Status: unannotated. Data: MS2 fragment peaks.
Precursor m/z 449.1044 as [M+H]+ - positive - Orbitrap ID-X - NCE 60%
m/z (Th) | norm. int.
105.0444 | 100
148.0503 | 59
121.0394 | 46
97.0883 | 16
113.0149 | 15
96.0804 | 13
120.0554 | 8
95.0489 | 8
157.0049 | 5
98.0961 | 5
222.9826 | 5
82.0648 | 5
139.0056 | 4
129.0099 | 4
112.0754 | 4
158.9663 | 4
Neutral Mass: 448.0972
Precursor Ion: C20H22ClN4O4S+
Fragments: 148.0503 C7H6N3O+; 113.0149 C6H6Cl+; 97.0883 C6H11N+
Formula: C20H21ClN4O4S
Rdbe: 12
Groups: methoxy, sulfonamide, benzene ring, pyridine, aryl chloride
Smiles: COc1ccc(Cl)cc1S(=O)(=O)NC1(c2nc(-c3ccncc3)no2)CCCCC1
